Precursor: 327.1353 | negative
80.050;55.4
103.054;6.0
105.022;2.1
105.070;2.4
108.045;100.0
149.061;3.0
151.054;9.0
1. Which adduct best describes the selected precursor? [M-H]-
2. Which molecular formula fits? C18H20N2O4
3. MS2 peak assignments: 108.045 C6H6NO-; 103.054 C8H7-; 80.050 C5H6N-
4. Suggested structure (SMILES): OC(=O)C(Cc1ccccc1)C(C)NC(=O)c1ccn(C)c(=O)c1
5. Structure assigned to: 2-benzyl-3-[(1-methyl-2-oxo-1,2-dihydropyridin-4-yl)formamido]butanoic acid
6. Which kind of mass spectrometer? Bruker timsTOF Pro 2
7. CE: 60 eV
8. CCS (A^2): 186.7
